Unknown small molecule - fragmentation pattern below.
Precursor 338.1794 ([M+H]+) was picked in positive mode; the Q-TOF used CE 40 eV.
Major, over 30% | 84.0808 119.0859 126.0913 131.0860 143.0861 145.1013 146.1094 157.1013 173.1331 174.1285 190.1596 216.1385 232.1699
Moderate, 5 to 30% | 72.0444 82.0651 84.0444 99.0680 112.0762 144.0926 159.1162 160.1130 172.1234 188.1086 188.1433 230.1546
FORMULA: C18H27NO3S
SMILES: Cc1ccc(C)cc1C1CCN(C(=O)CS(=O)(=O)C(C)C)CC1
